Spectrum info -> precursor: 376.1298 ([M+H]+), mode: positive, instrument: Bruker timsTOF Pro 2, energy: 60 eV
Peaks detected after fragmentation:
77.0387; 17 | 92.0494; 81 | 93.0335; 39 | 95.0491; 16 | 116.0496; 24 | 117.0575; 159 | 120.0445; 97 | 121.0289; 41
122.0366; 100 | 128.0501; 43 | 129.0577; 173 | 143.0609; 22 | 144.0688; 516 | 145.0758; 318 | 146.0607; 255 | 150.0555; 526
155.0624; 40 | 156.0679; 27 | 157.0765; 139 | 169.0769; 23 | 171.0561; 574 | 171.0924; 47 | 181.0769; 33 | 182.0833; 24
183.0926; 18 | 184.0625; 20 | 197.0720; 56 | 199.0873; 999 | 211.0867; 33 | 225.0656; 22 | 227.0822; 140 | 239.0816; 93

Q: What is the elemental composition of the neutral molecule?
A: C21H17N3O4
Q: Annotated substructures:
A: amide; lactam; benzene ring; pyridine
Q: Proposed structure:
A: c1cc(N2CC(C(=O)Nc3cccc4cnccc34)CC2=O)cc2c1OCO2
Q: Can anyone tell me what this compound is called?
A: 1-(1,3-dioxaindan-5-yl)-N-(isoquinolin-5-yl)-5-oxopyrrolidine-3-carboxamide
